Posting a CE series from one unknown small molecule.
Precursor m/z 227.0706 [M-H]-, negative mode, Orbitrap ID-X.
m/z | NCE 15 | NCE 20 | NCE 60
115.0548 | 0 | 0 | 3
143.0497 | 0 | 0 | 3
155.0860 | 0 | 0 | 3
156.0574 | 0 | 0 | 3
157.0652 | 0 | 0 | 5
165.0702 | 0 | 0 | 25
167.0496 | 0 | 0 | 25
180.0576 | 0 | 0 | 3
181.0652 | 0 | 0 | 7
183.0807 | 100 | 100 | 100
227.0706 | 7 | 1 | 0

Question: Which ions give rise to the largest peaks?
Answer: 183.0807 C13H11O-; 167.0496 C12H7O-; 165.0702 C13H9-
Question: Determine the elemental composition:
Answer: C14H12O3
Question: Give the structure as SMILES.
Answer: O=C(O)C1COc2ccc3ccccc3c2C1
Question: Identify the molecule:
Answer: 2,3-dihydro-1H-benzo[f]chromene-2-carboxylic acid
